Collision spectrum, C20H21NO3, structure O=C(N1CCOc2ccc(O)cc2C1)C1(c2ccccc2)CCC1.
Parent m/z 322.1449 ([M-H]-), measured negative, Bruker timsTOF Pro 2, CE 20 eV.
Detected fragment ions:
121.0299:4.7 "C7H5O2-"|134.0373:2.4 "C8H6O2-"|135.0451:100.0 "C8H7O2-"|147.0445:9.7 "C9H7O2-"|163.0634:2.3 "C9H9NO2-"|174.0923:3.3 "C11H12NO-"|188.1079:7.5 "C12H14NO-"|294.1134:2.0 "C18H16NO3-"|322.1458:72.4 "C20H20NO3-"
